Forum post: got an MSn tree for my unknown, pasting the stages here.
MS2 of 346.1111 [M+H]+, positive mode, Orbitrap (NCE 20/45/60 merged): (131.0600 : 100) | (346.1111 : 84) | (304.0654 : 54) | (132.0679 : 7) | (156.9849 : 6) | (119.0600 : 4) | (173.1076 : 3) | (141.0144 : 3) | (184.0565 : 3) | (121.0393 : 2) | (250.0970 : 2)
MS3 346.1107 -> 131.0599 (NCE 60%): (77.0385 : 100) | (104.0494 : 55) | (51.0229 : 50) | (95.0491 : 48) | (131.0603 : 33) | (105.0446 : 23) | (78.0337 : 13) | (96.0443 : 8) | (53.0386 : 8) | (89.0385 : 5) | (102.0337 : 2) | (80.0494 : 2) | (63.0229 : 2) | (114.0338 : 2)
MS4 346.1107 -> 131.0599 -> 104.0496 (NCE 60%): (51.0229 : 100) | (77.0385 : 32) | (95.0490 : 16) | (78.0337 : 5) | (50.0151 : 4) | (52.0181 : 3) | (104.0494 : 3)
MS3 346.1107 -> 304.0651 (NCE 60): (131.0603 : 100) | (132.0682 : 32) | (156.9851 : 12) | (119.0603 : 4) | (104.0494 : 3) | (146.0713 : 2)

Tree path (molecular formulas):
C18H18ClFN3O+ -(C10H11ClFNO)-> C8H7N2+ -(CHN)-> C7H6N+
C18H18ClFN3O+ -(C3H6)-> C15H12ClFN3O+
Q: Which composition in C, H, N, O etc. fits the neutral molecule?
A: C18H17ClFN3O
Q: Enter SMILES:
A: CC(C)n1cnc2cc(CNC(=O)c3c(F)cccc3Cl)ccc21
Q: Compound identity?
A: 2-CHLORO-6-FLUORO-N-{[1-(PROPAN-2-YL)-1H-1,3-BENZODIAZOL-5-YL]METHYL}BENZAMIDE
